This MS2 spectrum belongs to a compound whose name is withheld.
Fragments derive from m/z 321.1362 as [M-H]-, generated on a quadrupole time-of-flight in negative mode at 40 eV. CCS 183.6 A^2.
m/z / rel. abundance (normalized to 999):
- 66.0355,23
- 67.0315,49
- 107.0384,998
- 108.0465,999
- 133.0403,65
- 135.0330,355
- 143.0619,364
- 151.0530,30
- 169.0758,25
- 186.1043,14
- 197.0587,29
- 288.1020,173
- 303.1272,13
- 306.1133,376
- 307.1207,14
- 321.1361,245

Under [M-H]-, neutral M equals 321.1362 + 1.0073 = 322.1435 Da.
10 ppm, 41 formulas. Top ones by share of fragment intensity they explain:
C18H18N4O2 +1.6 ppm, 97%
C15H19FN4O3 -2.0 ppm, 100%
C16H23N2O3P -3.6 ppm, 99%
Rather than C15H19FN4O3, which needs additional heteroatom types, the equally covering C18H18N4O2 is selected (+1.6 ppm, RDBE 12).
Key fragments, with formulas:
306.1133 C17H14N4O2-, loss of a methyl radical (CH3)
288.1020 C17H12N4O-, loss of CH5O
143.0619 C9H7N2-, loss of C9H10N2O2
133.0403 C7H5N2O-, loss of C11H12N2O
108.0465 C6H6NO-, loss of C12H11N3O
Substructure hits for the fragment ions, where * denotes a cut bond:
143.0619 *c1cccc(-n2ccnc2)c1
108.0465 *c1ccc(C)[nH]c1=O
The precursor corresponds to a C18H18N4O2 species with structure Cc1ccc(C(=O)NC(C)c2cccc(-n3ccnc3)c2)c(=O)[nH]1.
